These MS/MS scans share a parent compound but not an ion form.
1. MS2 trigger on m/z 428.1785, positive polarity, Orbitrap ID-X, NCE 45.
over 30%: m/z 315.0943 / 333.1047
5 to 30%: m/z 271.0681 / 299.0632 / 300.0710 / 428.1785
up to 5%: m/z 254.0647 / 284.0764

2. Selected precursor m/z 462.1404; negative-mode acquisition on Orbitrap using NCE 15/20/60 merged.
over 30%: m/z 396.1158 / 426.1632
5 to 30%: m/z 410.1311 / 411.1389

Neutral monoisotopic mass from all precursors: 427.1712 from 428.1785 as [M+H]+; 427.1710 from 462.1404 as [M+Cl]-.
1. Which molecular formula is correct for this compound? C23H23F2N3O3
2. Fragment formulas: from the [M+Cl]- precursor, 426.1632 C23H22F2N3O3-, 411.1389 C22H19F2N3O3-, 410.1311 C22H18F2N3O3-, 396.1158 C21H16F2N3O3-
3. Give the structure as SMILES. COc1cc2nc(C(=O)N3CCCCC3)cc(Nc3ccc(F)c(F)c3)c2cc1OC
4. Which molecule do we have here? N-(3,4-DIFLUOROPHENYL)-6,7-DIMETHOXY-2-(PIPERIDINE-1-CARBONYL)QUINOLIN-4-AMINE
